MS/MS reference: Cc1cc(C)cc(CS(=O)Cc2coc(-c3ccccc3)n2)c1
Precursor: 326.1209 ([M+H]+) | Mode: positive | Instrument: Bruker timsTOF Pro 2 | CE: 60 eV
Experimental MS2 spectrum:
77.039: 20%;
79.054: 5%;
91.055: 52%;
93.070: 5%;
103.054: 69%;
105.068: 3%;
115.055: 8%;
117.070: 14%;
119.086: 100%;
130.067: 12%;
159.069: 4%
CCS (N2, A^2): 168.8
